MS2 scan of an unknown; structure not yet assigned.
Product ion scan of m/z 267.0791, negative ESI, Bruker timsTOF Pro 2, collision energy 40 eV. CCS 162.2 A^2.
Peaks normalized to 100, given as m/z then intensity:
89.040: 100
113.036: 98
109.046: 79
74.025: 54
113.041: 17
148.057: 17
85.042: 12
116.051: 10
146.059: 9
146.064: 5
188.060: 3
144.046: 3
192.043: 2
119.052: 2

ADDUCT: [M-H]-
NEUTRAL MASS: 268.0859
PRECURSOR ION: C12H12FN2O4-
FRAGMENTS: 148.057 C9H7FN-, 113.036 C4H5N2O2-, 109.046 C7H6F-, 89.040 C7H5-, 74.025 C2H4NO2-
DIAGNOSTIC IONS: 74.025 = glycinate
FORMULA: C12H13FN2O4
RDBE: 7
GROUPS: carboxylic acid; amide; benzene ring; aryl fluoride
SMILES: Cc1ccc(F)c(C(=O)NCC(=O)NCC(=O)O)c1
NAME: 2-{2-[(2-fluoro-5-methylphenyl)formamido]acetamido}acetic acid
